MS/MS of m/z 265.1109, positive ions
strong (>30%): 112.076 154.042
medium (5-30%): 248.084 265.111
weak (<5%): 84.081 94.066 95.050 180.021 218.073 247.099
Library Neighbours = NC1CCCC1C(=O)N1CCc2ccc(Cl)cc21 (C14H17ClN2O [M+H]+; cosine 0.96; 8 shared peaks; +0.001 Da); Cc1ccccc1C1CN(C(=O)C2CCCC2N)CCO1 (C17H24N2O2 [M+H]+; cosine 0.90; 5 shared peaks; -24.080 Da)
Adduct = [M+H]+
Formula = C14H17ClN2O
Precursor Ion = C14H18ClN2O+
Fragments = 248.084 C14H15ClNO+, 154.042 C8H9ClN+, 112.076 C6H10NO+
Neutral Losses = H3N (ammonia) to 248.084
Smiles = NC1CCCC1C(=O)N1CCc2c(Cl)cccc21
Instrument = Bruker timsTOF Pro 2
Collision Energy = 20 eV
Ccs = 162.2
